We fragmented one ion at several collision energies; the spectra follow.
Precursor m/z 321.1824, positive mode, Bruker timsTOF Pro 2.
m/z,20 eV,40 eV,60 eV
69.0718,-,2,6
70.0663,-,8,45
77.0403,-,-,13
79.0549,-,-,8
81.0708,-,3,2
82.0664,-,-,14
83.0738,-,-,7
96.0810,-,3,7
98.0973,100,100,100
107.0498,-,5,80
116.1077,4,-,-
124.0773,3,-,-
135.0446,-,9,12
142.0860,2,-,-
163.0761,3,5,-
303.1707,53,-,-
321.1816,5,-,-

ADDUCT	[M+H]+
FRAGMENTS	303.1707 C17H23N2O3+; 135.0446 C8H7O2+; 107.0498 C7H7O+; 98.0973 C6H12N+; 82.0664 C5H8N+; 77.0403 C6H5+; 70.0663 C4H8N+
FORMULA	C17H24N2O4
SMILES	c1(CNC(=O)N2CCCC(C)(O)C2)ccc(C(=O)OCC)cc1
NAME	ethyl 4-{[(3-hydroxy-3-methylpiperidine-1-carbonyl)amino]methyl}benzoate
